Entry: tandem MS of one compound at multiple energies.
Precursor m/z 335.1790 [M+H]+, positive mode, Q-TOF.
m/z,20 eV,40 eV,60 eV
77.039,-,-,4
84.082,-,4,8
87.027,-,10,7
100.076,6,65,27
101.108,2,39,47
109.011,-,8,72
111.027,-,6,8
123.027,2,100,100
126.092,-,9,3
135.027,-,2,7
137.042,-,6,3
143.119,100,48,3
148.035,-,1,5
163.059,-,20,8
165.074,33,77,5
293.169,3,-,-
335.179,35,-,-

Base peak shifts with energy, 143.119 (C7H15N2O+) first, then 123.027 (C7H7S+) at the top of the ramp.
Empirical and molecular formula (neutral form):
C18H26N2O2S
Please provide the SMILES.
CC(=O)N1CCCN(C(=O)C(Sc2ccccc2)C(C)C)CC1
